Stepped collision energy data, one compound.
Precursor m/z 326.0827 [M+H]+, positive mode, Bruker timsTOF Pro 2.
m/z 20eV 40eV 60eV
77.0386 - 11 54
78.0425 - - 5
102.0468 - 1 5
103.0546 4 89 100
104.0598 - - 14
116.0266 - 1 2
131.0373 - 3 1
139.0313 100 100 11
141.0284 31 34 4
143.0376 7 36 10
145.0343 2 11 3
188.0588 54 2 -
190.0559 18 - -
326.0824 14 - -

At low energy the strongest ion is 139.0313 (C8H8Cl+), but at high energy 103.0546 (C8H7+) outgrows it.
Major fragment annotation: 188.0588 C7H11ClN3O+; 143.0376 C6H8ClN2+; 139.0313 C8H8Cl+; 103.0546 C8H7+; 77.0386 C6H5+. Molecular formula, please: C15H17Cl2N3O. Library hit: 2-(4-chloro-3,5-dimethyl-1H-pyrazol-1-yl)-N-[1-(2-chlorophenyl)ethyl]acetamide. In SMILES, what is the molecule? Cc1nn(CC(=O)NC(C)c2ccccc2Cl)c(C)c1Cl.
